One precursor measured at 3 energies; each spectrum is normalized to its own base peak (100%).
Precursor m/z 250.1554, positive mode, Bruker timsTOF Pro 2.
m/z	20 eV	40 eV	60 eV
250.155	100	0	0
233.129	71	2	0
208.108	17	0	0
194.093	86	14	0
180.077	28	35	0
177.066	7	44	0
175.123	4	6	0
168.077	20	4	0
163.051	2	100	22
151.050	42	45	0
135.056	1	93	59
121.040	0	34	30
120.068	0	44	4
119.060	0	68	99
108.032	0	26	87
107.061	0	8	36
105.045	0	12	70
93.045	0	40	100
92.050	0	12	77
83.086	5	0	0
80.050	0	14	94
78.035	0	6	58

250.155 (C13H20N3O2+) is most intense at low collision energy but is overtaken by 93.045 (C5H5N2+) at high collision energy.
Adduct: [M+H]+
Fragments: 233.129 C13H17N2O2+, 208.108 C10H14N3O2+, 194.093 C9H12N3O2+, 180.077 C8H10N3O2+, 177.066 C9H9N2O2+, 168.077 C7H10N3O2+, 163.051 C8H7N2O2+, 151.050 C7H7N2O2+
Formula: C13H19N3O2
Name: 5-[(1-cyclopropylpropan-2-yl)amino]-2-methoxypyridine-3-carboxamide
Smiles: COc1ncc(NC(C)CC2CC2)cc1C(N)=O
